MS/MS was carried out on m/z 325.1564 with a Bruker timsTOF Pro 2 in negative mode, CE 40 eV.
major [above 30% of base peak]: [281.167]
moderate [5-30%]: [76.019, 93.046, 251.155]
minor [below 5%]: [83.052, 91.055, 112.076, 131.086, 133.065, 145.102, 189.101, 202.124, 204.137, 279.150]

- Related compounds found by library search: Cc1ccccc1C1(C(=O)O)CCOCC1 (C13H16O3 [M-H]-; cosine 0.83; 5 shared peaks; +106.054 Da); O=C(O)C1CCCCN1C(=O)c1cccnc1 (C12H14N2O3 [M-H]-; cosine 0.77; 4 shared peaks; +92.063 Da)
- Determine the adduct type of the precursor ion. [M-H]-
- Formulas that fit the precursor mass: C14H25F3N2OS (-0.9 ppm), C16H23FN2O4 (-1.6 ppm), C19H22N2O3 (+1.9 ppm), C19H22F4 (-6.4 ppm), C17H21F3N2O (+9.4 ppm); 39 CHNOPSFCl formulas within 10 ppm
- What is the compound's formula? C19H22N2O3
- Which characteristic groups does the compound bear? carboxylic acid, alcohol, benzene ring, pyridine, piperidine
- Resolved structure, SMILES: O=C(O)c1ccc(N2CCCC(CO)(Cc3ccccc3)C2)nc1
